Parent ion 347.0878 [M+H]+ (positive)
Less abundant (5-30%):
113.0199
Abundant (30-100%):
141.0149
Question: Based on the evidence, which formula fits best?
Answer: C14H16F2N2O4S
Question: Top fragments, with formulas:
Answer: 141.0149 C7H3F2O+; 113.0199 C6H3F2+
Question: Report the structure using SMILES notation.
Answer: O=C(c1ccc(F)c(F)c1)N1CCN(S(=O)(=O)C2COC2)CC1
Question: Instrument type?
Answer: Bruker timsTOF Pro 2
Question: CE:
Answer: 40 eV
Question: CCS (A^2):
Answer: 174.4
